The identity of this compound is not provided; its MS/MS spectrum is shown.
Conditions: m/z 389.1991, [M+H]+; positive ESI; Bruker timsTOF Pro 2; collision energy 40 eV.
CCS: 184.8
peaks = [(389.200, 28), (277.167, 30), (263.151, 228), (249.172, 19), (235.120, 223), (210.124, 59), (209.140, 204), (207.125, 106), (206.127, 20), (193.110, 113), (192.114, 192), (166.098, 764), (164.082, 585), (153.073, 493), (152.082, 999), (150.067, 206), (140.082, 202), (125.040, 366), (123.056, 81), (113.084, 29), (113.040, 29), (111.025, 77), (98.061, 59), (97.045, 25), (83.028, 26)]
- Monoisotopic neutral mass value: 388.1911
- Give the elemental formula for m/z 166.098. C8H12N3O+
- How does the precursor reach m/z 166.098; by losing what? C12H14FNO2
- Proposed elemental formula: C20H25FN4O3
- Which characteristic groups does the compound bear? amide, methoxy, aniline nitrogen, benzene ring, piperazine, pyrimidine, aryl fluoride
- Translate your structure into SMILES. CCC(Oc1ccccc1F)C(=O)N1CCN(c2nc(C)cc(OC)n2)CC1
